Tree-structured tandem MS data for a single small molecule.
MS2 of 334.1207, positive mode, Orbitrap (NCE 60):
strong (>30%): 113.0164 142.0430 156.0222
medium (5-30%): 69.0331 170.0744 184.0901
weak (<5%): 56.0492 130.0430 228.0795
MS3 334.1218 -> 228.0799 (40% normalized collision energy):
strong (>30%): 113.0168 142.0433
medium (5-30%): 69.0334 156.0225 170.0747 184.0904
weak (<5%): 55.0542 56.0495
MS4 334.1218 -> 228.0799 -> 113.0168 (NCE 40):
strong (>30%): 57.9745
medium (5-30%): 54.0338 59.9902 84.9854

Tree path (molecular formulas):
C16H20N3O3S+ -(C7H6O)-> C9H14N3O2S+ -(C5H9NO2)-> C4H5N2S+
Precursor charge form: [M+H]+
Which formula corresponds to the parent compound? C16H19N3O3S
Please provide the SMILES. CCc1nnc(NC(=O)C2(C)COC(c3ccccc3)OC2)s1
Proper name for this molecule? N-(5-ethyl-1,3,4-thiadiazol-2-yl)-5-methyl-2-phenyl-1,3-dioxane-5-carboxamide
